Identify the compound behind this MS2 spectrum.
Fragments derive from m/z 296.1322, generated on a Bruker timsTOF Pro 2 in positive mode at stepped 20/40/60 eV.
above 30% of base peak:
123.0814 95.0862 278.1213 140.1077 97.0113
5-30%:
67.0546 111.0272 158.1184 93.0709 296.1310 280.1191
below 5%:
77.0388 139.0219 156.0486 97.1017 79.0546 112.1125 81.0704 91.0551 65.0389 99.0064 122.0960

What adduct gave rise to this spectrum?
[M+H]+
Calculated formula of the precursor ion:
C15H22NO3S+
m/z 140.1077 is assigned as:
C8H14NO+
Formula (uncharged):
C15H21NO3S
Compound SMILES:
O=C(CCc1ccsc1)NC1CCCCCC1C(=O)O
